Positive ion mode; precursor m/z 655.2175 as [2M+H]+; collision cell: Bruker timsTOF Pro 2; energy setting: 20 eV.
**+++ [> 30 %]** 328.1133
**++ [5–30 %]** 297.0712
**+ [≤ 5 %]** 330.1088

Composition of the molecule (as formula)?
C14H18FN3O3S
